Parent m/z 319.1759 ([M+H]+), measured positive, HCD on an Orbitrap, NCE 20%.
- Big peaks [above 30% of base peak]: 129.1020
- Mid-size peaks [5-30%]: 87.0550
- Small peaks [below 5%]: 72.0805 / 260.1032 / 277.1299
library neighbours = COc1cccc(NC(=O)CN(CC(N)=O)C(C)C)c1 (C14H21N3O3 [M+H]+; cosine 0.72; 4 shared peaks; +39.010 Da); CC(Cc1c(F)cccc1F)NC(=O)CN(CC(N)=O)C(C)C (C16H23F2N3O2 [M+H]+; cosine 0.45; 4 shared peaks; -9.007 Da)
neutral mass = 318.1692
formula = C16H22N4O3
fragments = 260.1032 C13H14N3O3+, 129.1020 C6H13N2O+, 87.0550 C3H7N2O+
rdbe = 8
groups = amide, tertiary amine, benzene ring
smiles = CCOc1ccc(-c2noc(CN(CC(N)=O)C(C)C)n2)cc1
